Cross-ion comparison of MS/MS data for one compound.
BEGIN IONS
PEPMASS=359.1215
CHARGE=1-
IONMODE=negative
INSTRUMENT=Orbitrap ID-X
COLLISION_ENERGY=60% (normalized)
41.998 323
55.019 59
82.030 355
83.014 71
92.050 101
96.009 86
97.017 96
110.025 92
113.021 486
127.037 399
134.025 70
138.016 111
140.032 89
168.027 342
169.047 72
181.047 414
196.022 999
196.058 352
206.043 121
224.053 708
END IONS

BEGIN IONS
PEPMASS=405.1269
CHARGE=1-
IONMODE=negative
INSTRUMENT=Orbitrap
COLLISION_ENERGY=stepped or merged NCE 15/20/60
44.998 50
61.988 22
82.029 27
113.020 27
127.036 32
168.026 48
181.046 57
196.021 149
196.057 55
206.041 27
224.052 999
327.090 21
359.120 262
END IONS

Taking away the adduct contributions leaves 360.1288 from 359.1215 as [M-H]-, 360.1287 from 405.1269 as [M+HCOO]-.
{"formula": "C19H18F2N2O3", "fragments": "from the [M+HCOO]- precursor, 359.120 C19H17F2N2O3-", "smiles": "COc1ccc(N2CC(C(=O)NCc3cc(F)cc(F)c3)CC2=O)cc1", "name": "N-[(3,5-difluorophenyl)methyl]-1-(4-methoxyphenyl)-5-oxopyrrolidine-3-carboxamide"}
